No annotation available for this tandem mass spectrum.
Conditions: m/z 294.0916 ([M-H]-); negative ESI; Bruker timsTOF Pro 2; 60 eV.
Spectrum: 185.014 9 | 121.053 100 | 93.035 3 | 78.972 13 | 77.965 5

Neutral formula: C13H17N3O3S. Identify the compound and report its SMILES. COc1ccc(S(=O)(=O)NC(C)c2cc[nH]n2)c(C)c1. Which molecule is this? 4-methoxy-2-methyl-N-[1-(1H-pyrazol-3-yl)ethyl]benzene-1-sulfonamide.
